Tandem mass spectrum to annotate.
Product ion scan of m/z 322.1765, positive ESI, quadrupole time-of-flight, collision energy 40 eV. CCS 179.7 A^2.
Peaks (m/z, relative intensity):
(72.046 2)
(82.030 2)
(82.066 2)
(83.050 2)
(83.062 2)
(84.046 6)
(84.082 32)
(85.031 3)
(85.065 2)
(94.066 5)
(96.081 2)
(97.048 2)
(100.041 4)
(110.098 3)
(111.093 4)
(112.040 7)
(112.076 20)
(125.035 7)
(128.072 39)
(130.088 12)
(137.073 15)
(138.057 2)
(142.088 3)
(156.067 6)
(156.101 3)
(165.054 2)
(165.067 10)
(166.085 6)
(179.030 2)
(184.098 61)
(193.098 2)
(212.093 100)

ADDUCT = [M+H]+
FORMULA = C16H23N3O4
SMILES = CC1(C(=O)O)CCN(C(=O)CCc2nc(C3CCCC3)no2)C1
NAME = 1-[3-(3-cyclopentyl-1,2,4-oxadiazol-5-yl)propanoyl]-3-methylpyrrolidine-3-carboxylic acid
